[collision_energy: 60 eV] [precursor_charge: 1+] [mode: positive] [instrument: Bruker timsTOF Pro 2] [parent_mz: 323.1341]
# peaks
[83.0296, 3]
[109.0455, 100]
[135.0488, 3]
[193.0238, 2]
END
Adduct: [M+H]+
Candidate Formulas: C15H19FN4OS (+1.4 ppm), C19H24Cl2 (+4.1 ppm), C7H15F5N8O (-6.4 ppm), C12H23N2O6P (-7.9 ppm); 49 CHNOPSFCl formulas within 10 ppm
Formula: C15H19FN4OS
Rdbe: 8
Smiles: CC(C)NC(=O)CN(C)c1nnc(Cc2ccc(F)cc2)s1
